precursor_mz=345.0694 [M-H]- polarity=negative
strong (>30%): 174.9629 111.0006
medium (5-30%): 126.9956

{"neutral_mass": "346.0754", "candidate_formulas": "C18H8F2N6 (-3.4 ppm), C14H19ClN2O4S (+3.7 ppm), C11H14F4N2O6 (-6.1 ppm), C7H11ClF4N10 (-7.5 ppm); 117 CHNOPSFCl formulas within 10 ppm", "formula": "C14H19ClN2O4S", "precursor_ion": "C14H18ClN2O4S-", "fragments": "174.9629 C6H4ClO2S-; 111.0006 C6H4Cl-", "smiles": "CC1(NC(=O)C(CO)NS(=O)(=O)c2ccc(Cl)cc2)CCC1", "instrument": "Bruker timsTOF Pro 2", "collision_energy": "40 eV", "ccs": "176.6"}
